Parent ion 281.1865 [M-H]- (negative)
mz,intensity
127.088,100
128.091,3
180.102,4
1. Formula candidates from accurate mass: C13H28F2N2S (-1.2 ppm), C15H26N2O3 (-2.0 ppm), C15H29ClF2 (+4.2 ppm), C13H25F3N2O (+6.7 ppm); 10 CHNOPSFCl formulas within 10 ppm
2. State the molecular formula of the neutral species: C15H26N2O3
3. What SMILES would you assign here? CCCC(=O)N1CCCCC1C(=O)NC1CC(C)(O)C1
4. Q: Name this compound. 1-butanoyl-N-[(1r,3s)-3-hydroxy-3-methylcyclobutyl]piperidine-2-carboxamide
5. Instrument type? Bruker timsTOF Pro 2
6. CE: 40 eV
7. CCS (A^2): 170.3
